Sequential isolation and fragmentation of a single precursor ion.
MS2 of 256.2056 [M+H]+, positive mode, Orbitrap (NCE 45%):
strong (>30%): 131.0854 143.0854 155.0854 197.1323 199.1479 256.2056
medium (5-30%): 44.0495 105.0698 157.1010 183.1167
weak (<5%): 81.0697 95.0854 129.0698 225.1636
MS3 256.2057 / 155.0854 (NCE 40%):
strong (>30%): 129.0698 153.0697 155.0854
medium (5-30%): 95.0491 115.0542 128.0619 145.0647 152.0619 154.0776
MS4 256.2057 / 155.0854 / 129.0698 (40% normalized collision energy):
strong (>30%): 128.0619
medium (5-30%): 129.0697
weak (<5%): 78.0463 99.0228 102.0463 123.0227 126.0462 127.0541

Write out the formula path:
C18H26N+, minus C6H15N gives C12H11+, minus C2H2 gives C10H9+
Question: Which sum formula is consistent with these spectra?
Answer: C18H25N
Question: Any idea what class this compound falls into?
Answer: Alkaloids and derivatives > Morphinans
Question: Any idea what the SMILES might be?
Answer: Cc1ccc2c(c1)C13CCCCC1C(C2)N(C)CC3
Question: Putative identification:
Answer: N,3-Dimethylmorphinan
